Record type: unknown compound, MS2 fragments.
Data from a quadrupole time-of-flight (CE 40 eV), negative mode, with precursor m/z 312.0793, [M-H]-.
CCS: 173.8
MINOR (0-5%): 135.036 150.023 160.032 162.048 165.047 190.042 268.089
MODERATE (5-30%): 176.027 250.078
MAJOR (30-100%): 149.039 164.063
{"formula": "C16H12FN3O3", "smiles": "Cn1c(NC(=O)c2cccc(C(=O)O)c2)nc2cc(F)ccc21"}
